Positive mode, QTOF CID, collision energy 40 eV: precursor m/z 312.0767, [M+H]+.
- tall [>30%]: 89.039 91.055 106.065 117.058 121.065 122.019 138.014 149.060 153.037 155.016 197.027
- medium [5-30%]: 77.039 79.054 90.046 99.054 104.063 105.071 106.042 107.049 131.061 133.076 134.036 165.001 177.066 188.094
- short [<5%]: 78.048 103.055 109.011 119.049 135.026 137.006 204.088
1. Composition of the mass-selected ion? C11H14N5O4S+
2. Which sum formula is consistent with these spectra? C11H13N5O4S
3. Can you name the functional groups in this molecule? ester; methoxy; aniline nitrogen; sulfonamide; benzene ring
4. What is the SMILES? C(=O)(Cc1ccc(S(=O)(=O)Nc2nnn(C)n2)cc1)OC
